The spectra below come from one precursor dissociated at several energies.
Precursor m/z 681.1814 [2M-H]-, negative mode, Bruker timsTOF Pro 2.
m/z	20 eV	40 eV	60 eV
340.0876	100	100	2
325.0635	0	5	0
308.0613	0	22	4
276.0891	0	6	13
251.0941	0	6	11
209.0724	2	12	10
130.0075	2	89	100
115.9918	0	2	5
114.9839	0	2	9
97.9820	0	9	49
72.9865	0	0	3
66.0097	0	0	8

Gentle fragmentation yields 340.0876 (C16H14N5O2S-) as the main ion, while stronger fragmentation makes 130.0075 (C3H4N3OS-) the main ion.
Major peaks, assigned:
340.0876 C16H14N5O2S-; 308.0613 C15H10N5OS-; 209.0724 C13H9N2O-; 130.0075 C3H4N3OS-; 97.9820 C2N3S-
Formula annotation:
C16H15N5O2S
Proposed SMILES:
COc1nnc(NC(=O)NC(c2ccccc2)c2ccncc2)s1
